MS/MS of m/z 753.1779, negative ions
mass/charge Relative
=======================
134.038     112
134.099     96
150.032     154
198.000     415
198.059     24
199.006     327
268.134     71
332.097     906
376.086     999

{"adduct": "[2M-H]-", "formula": "C18H19NO6S", "fragments": "376.086 C18H18NO6S-, 332.097 C17H18NO4S-, 199.006 C8H7O4S-", "smiles": "Cc1cc(C)cc(N(C)S(=O)(=O)c2cc3c(c(C(=O)O)c2)OCCO3)c1", "instrument": "Bruker timsTOF Pro 2", "collision_energy": "20/40/60 eV combined", "ccs": "258.0"}
